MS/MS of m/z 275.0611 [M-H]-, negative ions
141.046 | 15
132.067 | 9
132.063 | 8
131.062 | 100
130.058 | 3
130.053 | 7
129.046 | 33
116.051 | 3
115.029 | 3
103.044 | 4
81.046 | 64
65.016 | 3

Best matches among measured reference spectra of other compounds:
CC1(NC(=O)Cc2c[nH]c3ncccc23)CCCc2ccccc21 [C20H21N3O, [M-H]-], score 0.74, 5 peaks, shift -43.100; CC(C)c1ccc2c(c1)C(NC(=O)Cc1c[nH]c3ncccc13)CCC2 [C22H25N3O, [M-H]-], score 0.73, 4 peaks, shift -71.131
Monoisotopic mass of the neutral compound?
276.0681
Candidate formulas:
C12H18ClO3P (+0.6 ppm), C12H12N4O2S (+1.0 ppm), C7H15F2N2O5P (-1.0 ppm), C9H19ClFO4P (-3.5 ppm), C8H18ClFN2O3S (-9.8 ppm); 45 CHNOPSFCl formulas within 10 ppm
What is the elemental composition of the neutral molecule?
C12H12N4O2S
Fragment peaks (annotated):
131.062 C8H7N2-, 129.046 C8H5N2-, 81.046 C4H5N2-
Proposed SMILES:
N#Cc1c(C)cccc1NS(=O)(=O)c1cnn(C)c1
Which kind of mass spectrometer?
Bruker timsTOF Pro 2
Collision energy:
60 eV
CCS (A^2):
161.9
